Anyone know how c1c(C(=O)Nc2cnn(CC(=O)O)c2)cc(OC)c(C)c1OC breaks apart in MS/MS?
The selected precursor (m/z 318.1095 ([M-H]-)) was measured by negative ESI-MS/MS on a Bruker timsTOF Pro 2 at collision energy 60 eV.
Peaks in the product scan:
160.0405 ... 100
136.0525 ... 39
188.0349 ... 19
77.0401 ... 17
121.0288 ... 15
175.0268 ... 14
176.0365 ... 13
189.0426 ... 8
132.0446 ... 8
146.0233 ... 8
174.0198 ... 6
108.0203 ... 6
